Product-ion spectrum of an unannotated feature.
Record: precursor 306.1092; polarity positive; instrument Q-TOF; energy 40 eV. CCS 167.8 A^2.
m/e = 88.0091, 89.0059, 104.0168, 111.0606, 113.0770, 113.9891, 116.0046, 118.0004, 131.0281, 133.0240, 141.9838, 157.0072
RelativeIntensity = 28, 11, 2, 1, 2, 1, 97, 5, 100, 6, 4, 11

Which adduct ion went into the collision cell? [M+H]+. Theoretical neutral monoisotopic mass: 305.1010. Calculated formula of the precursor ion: C12H18F2N3O2S+. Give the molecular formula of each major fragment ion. 157.0072 C5H5N2O2S+, 141.9838 C4H2N2O2S+, 88.0091 C2H4N2S+. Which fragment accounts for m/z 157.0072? C5H5N2O2S+. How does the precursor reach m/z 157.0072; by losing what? C7H13F2N. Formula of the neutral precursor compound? C12H17F2N3O2S. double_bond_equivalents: 5. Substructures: methoxy, urea, thiazole. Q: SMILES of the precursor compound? COc1cnc(NC(=O)NCCC2CCC(F)(F)C2)s1.
